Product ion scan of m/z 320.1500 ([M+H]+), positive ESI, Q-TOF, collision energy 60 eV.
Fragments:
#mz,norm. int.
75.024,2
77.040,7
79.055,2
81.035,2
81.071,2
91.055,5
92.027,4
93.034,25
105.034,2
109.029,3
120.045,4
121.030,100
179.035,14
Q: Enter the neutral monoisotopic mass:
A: 319.1420
Q: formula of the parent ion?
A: C17H22NO5+
Q: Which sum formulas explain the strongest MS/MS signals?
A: 179.035 C9H7O4+, 121.030 C7H5O2+, 93.034 C6H5O+
Q: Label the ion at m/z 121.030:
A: C7H5O2+
Q: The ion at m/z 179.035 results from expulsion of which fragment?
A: C8H15NO
Q: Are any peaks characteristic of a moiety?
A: 77.040 = phenyl
Q: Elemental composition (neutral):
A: C17H21NO5
Q: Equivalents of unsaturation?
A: 8
Q: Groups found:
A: carboxylic acid, amide, benzene ring
Q: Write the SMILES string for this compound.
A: CC1(NC(=O)c2ccc(OCC(=O)O)cc2)CCOC1C1CC1
